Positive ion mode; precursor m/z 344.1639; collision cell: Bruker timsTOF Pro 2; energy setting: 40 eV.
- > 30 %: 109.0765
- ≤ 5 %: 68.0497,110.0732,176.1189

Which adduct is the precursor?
[M+H]+
Candidate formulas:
C18H22ClN5 (+0.7 ppm), C15H31ClFNS2 (-1.2 ppm), C15H22F5NO2 (-1.3 ppm), C16H21N7S (-3.8 ppm); 51 CHNOPSFCl formulas within 10 ppm
What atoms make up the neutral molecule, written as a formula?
C18H22ClN5
Fragment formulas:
109.0765 C6H9N2+
Candidate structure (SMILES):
c1(CNc2cnn(-c3ccccc3Cl)c2C(C)C)cn(C)nc1C
